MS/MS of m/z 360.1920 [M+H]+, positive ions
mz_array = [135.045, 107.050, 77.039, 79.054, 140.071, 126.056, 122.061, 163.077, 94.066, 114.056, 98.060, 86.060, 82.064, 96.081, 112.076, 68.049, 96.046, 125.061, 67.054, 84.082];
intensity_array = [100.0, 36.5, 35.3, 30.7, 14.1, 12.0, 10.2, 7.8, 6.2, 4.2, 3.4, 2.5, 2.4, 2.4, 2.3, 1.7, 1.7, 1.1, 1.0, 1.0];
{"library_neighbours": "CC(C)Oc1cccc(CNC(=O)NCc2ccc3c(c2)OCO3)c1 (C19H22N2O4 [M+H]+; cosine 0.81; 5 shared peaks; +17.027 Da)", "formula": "C19H25N3O4", "precursor_ion": "C19H26N3O4+", "fragments": "163.077 C10H11O2+, 140.071 C7H10NO2+, 135.045 C8H7O2+, 126.056 C6H8NO2+, 122.061 C7H8NO+, 107.050 C7H7O+, 79.054 C6H7+, 77.039 C6H5+", "smiles": "CCOc1ccc(C(=O)N2CC(N3CC(C(=O)NC)CC3=O)C2)cc1C", "name": "1-[1-(4-ethoxy-3-methylbenzoyl)azetidin-3-yl]-N-methyl-5-oxopyrrolidine-3-carboxamide", "instrument": "Bruker timsTOF Pro 2", "collision_energy": "60 eV", "ccs": "191.7"}
